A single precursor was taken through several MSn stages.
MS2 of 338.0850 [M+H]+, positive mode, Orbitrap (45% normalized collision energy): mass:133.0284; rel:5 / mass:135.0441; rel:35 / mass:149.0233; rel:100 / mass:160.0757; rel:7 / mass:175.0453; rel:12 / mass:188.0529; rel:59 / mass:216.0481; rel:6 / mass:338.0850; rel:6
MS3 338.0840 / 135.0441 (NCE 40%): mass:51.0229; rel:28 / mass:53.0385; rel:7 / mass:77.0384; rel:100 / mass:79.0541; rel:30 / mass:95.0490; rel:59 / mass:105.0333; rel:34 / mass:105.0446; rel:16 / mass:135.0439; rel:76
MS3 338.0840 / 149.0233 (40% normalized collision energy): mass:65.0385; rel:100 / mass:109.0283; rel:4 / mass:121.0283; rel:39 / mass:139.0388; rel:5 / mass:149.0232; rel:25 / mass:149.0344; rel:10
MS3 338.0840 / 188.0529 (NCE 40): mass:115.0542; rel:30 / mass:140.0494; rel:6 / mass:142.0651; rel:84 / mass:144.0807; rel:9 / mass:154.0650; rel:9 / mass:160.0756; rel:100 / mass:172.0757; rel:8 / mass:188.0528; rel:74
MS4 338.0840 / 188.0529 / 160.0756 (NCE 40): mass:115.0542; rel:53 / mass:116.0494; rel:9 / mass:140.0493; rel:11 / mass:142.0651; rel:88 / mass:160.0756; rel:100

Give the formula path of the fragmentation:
C19H16NO3S+, minus C11H9NOS gives C8H7O2+
C19H16NO3S+, minus C11H11NS gives C8H5O3+
C19H16NO3S+, minus C8H6O3 gives C11H10NS+
{"formula": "C19H15NO3S", "smiles": "c1cc(C(=O)CSc2cc(C)c3ccccc3n2)cc2c1OCO2"}
